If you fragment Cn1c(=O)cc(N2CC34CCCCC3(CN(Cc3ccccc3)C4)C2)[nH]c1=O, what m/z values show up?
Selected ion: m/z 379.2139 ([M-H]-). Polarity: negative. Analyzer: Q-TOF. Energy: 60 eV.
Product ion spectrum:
1) 246.1249 -> I=100.0 (C13H16N3O2-)
2) 244.1085 -> I=61.0 (C13H14N3O2-)
3) 287.1516 -> I=29.0 (C15H19N4O2-)
4) 152.0483 -> I=7.6
5) 164.0449 -> I=7.5 (C7H6N3O2-)
6) 79.0303 -> I=6.1 (C4H3N2-)
7) 150.0297 -> I=5.1 (C6H4N3O2-)
Ion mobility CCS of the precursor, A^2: 205.8
